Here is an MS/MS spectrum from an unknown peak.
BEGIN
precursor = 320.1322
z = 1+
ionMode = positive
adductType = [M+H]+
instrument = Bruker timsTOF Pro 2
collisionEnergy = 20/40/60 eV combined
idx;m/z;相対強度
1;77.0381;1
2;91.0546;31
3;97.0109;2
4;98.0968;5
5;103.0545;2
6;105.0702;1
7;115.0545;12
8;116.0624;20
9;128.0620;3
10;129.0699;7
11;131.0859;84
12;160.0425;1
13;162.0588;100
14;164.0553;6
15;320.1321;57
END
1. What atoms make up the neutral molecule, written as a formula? C17H21NO3S
2. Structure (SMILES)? O=C(Cc1cccc(C2CC2)c1)N1CC2CS(=O)(=O)CC2C1
